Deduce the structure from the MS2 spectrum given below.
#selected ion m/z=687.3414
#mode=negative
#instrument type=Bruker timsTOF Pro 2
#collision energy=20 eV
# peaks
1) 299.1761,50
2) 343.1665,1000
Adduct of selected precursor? [2M-H]-
Deduce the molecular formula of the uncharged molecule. C19H24N2O4
So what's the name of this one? 1-[4-(3-phenylpropanoyl)-1,4-diazepane-1-carbonyl]cyclopropane-1-carboxylic acid
Proposed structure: C(CC(=O)N1CCCN(C(=O)C2(C(=O)O)CC2)CC1)c1ccccc1
